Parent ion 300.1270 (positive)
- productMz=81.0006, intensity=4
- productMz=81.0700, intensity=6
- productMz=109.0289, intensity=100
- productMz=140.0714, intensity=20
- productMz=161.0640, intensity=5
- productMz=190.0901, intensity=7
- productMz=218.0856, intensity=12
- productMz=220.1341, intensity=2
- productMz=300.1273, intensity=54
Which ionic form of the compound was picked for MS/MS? [M+H]+. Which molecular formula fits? C14H21NO4S. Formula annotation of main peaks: 218.0856 C9H16NO3S+; 190.0901 C8H16NO2S+; 140.0714 C7H10NO2+; 109.0289 C6H5O2+; 81.0700 C6H9+. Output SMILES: Cc1ccc(C(=O)N(C)C2CCCCC2S(C)(=O)=O)o1. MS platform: Bruker timsTOF Pro 2. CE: 20 eV. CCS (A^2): 162.8.
